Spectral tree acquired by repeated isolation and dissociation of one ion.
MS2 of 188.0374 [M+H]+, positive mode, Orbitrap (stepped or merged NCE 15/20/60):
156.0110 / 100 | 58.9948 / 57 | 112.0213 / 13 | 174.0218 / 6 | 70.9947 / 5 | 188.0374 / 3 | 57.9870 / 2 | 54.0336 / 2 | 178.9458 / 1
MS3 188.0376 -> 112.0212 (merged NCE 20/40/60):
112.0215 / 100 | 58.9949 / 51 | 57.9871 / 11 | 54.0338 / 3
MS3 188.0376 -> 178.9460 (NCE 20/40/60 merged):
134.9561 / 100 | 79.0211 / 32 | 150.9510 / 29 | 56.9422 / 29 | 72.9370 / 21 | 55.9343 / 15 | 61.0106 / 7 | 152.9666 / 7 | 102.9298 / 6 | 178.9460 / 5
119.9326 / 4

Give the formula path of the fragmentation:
C7H10NO3S+ -(C2H4O3)-> C5H6NS+
{"formula": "C7H9NO3S", "name": "2-(1-methoxyethyl)-1,3-thiazole-5-carboxylic acid", "smiles": "COC(C)c1ncc(C(=O)O)s1"}
